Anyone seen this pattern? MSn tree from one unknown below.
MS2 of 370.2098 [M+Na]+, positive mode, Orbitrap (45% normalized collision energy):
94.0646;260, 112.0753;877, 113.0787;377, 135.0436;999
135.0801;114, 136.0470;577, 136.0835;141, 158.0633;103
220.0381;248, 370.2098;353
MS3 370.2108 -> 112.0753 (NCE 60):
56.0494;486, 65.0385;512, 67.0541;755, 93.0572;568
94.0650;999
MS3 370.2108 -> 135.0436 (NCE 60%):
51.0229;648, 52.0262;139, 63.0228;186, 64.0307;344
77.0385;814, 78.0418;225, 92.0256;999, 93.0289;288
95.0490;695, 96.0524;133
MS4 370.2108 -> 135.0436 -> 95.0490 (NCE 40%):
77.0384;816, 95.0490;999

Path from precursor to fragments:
C19H29N3NaO3+ -(C13H19N2NaO2)-> C6H10NO+
C19H29N3NaO3+ -(C11H22N3NaO)-> C8H7O2+ -(C2O)-> C6H7O+
FORMULA	C19H29N3O3
SMILES	CCN(CC)C(=O)CN1CCCN(C(=O)c2ccccc2OC)CC1
